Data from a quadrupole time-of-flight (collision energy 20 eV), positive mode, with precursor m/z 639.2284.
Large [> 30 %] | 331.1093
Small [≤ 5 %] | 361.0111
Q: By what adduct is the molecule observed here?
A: [2M+Na]+
Q: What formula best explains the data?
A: C15H20N2O3S
